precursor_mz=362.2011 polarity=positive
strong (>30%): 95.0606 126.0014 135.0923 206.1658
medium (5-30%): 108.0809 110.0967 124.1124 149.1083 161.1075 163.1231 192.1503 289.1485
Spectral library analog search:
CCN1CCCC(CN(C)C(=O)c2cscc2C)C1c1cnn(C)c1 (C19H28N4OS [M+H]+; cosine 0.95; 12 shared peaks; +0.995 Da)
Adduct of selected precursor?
[M+H]+
exact_mass_neutral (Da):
361.1936
Which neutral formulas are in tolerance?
C18H27N5OS (+0.5 ppm), C20H28ClN3O (+4.8 ppm), C14H29F2NO7 (+7.2 ppm); 38 CHNOPSFCl formulas within 10 ppm
So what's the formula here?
C18H27N5OS
Fragment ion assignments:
206.1658 C12H20N3+; 161.1075 C10H13N2+; 149.1083 C9H13N2+; 135.0923 C8H11N2+; 126.0014 C5H4NOS+; 124.1124 C8H14N+; 110.0967 C7H12N+; 95.0606 C5H7N2+
SMILES:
CCN1CCCC(CN(C)C(=O)c2csnc2C)C1c1cnn(C)c1
MS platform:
Bruker timsTOF Pro 2
Collision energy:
40 eV
Collision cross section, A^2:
186.7
